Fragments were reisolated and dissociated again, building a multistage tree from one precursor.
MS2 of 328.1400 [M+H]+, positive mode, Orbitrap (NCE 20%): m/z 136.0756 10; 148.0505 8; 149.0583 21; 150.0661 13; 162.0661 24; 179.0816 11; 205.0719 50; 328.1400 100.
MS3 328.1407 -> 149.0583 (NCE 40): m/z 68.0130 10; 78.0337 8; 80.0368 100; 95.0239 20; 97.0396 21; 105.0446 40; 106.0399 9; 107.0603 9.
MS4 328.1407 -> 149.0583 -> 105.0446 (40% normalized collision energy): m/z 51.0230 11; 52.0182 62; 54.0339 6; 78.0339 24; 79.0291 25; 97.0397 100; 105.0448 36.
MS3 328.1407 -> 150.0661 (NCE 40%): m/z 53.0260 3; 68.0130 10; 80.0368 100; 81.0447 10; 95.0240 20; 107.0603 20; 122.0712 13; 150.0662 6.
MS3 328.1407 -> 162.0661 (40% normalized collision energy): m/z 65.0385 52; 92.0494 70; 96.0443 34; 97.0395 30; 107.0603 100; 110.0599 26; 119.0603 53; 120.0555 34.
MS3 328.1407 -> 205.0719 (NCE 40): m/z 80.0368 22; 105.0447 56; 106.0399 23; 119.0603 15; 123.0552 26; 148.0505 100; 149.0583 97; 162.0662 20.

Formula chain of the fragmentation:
C16H18N5O3+ -(C9H11N2O2)-> C7H7N3O+ -(CH2NO)-> C6H5N2+
C16H18N5O3+ -(C9H10N2O2)-> C7H8N3O+
C16H18N5O3+ -(C8H10N2O2)-> C8H8N3O+
C16H18N5O3+ -(C7H9NO)-> C9H9N4O2+
So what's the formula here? C16H17N5O3. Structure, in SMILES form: CC1(c2cnccn2)NC(=O)N(Cc2noc3c2CCCC3)C1=O.
